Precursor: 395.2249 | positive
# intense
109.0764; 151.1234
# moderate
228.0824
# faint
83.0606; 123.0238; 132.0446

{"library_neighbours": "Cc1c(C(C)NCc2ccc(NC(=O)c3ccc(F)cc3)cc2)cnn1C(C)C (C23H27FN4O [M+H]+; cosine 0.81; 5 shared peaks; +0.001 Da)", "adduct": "[M+H]+", "formula": "C23H27FN4O", "smiles": "Cc1c(C(C)NCc2cccc(NC(=O)c3ccc(F)cc3)c2)cnn1C(C)C", "name": "4-fluoro-N-{3-[({1-[5-methyl-1-(propan-2-yl)-1H-pyrazol-4-yl]ethyl}amino)methyl]phenyl}benzamide", "instrument": "Bruker timsTOF Pro 2", "collision_energy": "40 eV", "ccs": "192.7"}
